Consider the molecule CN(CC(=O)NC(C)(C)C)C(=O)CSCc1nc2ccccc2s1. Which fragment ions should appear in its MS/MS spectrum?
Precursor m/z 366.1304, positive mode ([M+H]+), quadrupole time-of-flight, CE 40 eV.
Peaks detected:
intense (over 30%): 194.010 [C9H8NS2+] / 148.022 [C8H6NS+] / 222.005 [C10H8NOS2+] / 149.030 [C8H7NS+]
moderate (5 to 30%): 179.994 [C8H6NS2+] / 116.017 [C4H6NOS+] / 144.012 [C5H6NO2S+]
faint (up to 5%): 89.071 [C3H9N2O+] / 145.134 [C7H17N2O+] / 136.023 [C7H6NS+]
Collision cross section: 183.3
